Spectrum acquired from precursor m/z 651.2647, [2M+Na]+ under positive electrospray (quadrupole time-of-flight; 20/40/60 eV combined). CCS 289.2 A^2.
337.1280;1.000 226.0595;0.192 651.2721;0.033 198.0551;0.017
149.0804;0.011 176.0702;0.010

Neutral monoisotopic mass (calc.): 314.1379
Which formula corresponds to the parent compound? C16H18N4O3
Annotated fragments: 337.1280 C16H18N4NaO3+; 226.0595 C10H9N3NaO2+
Elucidated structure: O=C(O)C1CCCCN1C(=O)Cn1cc(-c2ccccc2)nn1
